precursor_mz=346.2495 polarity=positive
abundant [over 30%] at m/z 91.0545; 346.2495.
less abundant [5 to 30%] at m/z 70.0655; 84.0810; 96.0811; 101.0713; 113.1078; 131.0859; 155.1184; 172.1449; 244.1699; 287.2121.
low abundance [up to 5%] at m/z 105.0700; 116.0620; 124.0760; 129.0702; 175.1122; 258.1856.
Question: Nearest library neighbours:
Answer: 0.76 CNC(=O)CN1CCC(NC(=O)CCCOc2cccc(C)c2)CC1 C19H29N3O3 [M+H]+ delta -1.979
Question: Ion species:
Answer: [M+H]+
Question: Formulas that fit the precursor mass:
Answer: C20H31N3O2 (+1.7 ppm), C10H29F2N9O2 (+2.9 ppm), C18H30F3N3 (+8.8 ppm), C16H27N9 (+9.5 ppm); 15 CHNOPSFCl formulas within 10 ppm
Question: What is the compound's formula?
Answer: C20H31N3O2
Question: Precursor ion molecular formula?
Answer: C20H32N3O2+
Question: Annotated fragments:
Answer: 155.1184 C8H15N2O+; 131.0859 C10H11+; 96.0811 C6H10N+; 91.0545 C7H7+; 70.0655 C4H8N+
Question: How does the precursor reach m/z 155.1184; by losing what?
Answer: C12H17NO
Question: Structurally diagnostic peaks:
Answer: 91.0545 = benzyl/tropylium, 84.0810 = tetrahydropyridinium (piperidine type)
Question: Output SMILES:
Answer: CC(CCc1ccccc1)CC(=O)NC1CCN(CC(=O)NC)CC1
Question: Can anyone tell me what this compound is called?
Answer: 3-methyl-N-{1-[(methylcarbamoyl)methyl]piperidin-4-yl}-5-phenylpentanamide
Question: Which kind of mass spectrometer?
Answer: Bruker timsTOF Pro 2
Question: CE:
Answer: 20/40/60 eV combined
Question: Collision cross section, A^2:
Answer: 186.4
